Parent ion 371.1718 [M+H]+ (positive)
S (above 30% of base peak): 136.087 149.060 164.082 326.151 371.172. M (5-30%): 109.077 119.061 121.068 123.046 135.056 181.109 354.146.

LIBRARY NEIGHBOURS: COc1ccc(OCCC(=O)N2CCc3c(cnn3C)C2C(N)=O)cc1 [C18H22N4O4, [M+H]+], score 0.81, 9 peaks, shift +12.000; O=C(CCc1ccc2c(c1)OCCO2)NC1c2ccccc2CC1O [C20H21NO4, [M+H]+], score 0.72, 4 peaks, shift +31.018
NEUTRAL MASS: 370.1641
FORMULA: C19H22N4O4
FRAGMENTS: 354.146 C19H20N3O4+; 326.151 C18H20N3O3+; 164.082 C8H10N3O+; 149.060 C9H9O2+; 136.087 C7H10N3+
SMILES: Cn1ncc2c1CCN(C(=O)CCc1ccc3c(c1)OCCO3)C2C(N)=O
INSTRUMENT: Bruker timsTOF Pro 2
COLLISION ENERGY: stepped 20/40/60 eV
CCS: 180.7
